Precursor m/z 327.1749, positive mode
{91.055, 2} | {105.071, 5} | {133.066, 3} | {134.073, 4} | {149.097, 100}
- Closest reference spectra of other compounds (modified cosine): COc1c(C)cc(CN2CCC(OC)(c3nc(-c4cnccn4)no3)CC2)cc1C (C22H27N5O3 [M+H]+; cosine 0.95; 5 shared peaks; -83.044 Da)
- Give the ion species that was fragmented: [M+H]+
- Calculate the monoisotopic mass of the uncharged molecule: 326.1664
- Formula: C16H26N2O3S
- Which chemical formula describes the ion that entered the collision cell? C16H27N2O3S+
- Predicted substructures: methoxy, tertiary amine, sulfonamide, benzene ring, pyrrolidine
- Which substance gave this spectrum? N-ethyl-1-[(4-methoxy-3,5-dimethylphenyl)methyl]pyrrolidine-3-sulfonamide
- Annotation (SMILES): CCNS(=O)(=O)C1CCN(Cc2cc(C)c(OC)c(C)c2)C1
- MS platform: Bruker timsTOF Pro 2
- CE: 40 eV
